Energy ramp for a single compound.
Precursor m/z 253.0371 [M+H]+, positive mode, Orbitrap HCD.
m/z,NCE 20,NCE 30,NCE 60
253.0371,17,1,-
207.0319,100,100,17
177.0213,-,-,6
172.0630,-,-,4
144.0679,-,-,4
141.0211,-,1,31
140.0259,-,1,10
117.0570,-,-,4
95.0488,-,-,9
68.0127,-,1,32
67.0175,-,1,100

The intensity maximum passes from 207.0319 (C10H8ClN2O+) at low energy to 67.0175 (C4H3O+) at high energy.
Question: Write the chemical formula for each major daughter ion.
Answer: 207.0319 C10H8ClN2O+, 140.0259 C7H7ClN+, 68.0127 C3H2NO+, 67.0175 C4H3O+
Question: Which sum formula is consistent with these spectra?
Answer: C11H9ClN2O3
Question: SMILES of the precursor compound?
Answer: O=C(O)CC1=NN(c2cccc(Cl)c2)C(=O)C1
